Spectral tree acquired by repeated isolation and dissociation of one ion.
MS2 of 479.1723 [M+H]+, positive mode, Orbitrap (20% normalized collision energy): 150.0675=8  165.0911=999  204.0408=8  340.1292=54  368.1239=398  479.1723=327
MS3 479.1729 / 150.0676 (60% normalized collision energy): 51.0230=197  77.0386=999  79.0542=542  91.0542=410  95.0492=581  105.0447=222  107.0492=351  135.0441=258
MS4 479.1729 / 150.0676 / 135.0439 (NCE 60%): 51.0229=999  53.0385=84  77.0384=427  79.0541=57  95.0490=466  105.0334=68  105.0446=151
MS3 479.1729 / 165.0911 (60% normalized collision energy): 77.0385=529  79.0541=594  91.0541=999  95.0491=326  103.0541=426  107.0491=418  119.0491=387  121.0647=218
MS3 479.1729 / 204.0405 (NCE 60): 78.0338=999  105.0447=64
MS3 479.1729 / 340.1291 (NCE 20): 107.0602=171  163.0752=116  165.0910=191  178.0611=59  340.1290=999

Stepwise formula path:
C25H24FN4O5+, minus C15H11FN4O3 gives C10H13O2+
C25H24FN4O5+, minus C16H18FNO2 gives C9H6N3O3+
C25H24FN4O5+, minus C7H6FNO gives C18H18N3O4+
- Neutral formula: C25H23FN4O5
- What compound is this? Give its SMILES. COc1ccc(CCn2c(=O)c3ncccc3n(CC(=O)Nc3ccc(F)cc3)c2=O)cc1OC
